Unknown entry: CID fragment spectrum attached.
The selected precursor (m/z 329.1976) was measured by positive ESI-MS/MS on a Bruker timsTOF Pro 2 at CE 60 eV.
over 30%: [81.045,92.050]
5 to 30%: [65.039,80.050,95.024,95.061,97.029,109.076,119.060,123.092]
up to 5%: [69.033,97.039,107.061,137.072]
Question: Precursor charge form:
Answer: [M+H]+
Question: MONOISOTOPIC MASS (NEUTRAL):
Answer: 328.1899
Question: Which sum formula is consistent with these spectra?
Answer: C18H24N4O2
Question: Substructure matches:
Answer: amide, pyridine, pyrazole
Question: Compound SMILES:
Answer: n1cc(C2OCCC2C(=O)N(C)Cc2ccccn2)cn1C(C)C
